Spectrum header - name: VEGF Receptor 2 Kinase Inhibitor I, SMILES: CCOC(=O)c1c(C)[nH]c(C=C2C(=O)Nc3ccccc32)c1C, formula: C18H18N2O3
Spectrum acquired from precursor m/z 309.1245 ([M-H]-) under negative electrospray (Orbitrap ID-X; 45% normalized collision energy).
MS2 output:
(237.103,1.00)[C15H13N2O-] (41.998,0.42)[CNO-] (236.094,0.22)[C15H12N2O-] (235.087,0.14)[C15H11N2O-] (309.123,0.12)[C18H17N2O3-]
